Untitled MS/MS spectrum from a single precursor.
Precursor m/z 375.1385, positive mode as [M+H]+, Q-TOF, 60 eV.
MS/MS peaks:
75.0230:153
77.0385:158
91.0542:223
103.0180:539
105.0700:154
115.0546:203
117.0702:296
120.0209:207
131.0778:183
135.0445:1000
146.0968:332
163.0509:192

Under [M+H]+, neutral M equals 375.1385 - 1.0073 = 374.1312 Da.
Of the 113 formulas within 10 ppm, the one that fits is C19H22N2O4S (+3.2 ppm, RDBE 10).
Peak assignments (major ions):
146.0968 C10H12N+, loss of C9H11NO4S
135.0445 C8H7O2+, loss of C11H16N2O2S
120.0209 C7H4O2+, loss of C12H19N2O2S
117.0702 C9H9+, loss of C10H14N2O4S
115.0546 C9H7+, loss of C10H16N2O4S
103.0180 C7H3O+, loss of C12H20N2O3S
91.0542 C7H7+, loss of C12H16N2O4S; benzyl/tropylium
Q: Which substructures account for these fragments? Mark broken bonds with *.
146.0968 *CN1CCc2ccccc2C1
135.0445 *c1ccc(C(=O)OC)cc1
120.0209 *OC(=O)c1ccc(*)cc1
117.0702 *CCc1ccccc1C*
Solution: methyl 4-{[2-(1,2,3,4-tetrahydroisoquinolin-2-yl)ethyl]sulfamoyl}benzoate (C19H22N2O4S), SMILES S(=O)(=O)(NCCN1CCc2ccccc2C1)c1ccc(C(=O)OC)cc1.
